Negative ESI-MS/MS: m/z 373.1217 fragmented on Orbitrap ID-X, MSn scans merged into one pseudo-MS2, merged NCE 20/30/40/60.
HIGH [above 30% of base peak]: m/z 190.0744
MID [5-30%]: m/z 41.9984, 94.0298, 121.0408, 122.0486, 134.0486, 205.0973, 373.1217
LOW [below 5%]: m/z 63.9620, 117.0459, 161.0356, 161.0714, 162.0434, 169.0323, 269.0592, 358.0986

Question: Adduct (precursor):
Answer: [M-H]-
Question: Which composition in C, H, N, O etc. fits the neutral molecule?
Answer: C19H22N2O4S
Question: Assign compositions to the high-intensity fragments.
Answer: 205.0973 C11H13N2O2-, 190.0744 C10H10N2O2-, 41.9984 CNO-
Question: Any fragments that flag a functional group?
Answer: 41.9984 = cyanate
Question: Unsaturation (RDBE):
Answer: 10
Question: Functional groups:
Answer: lactam; methoxy; aniline nitrogen; sulfonamide; benzene ring
Question: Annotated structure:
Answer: COc1ccc(NS(=O)(=O)CCc2ccccc2)cc1N1CCCC1=O
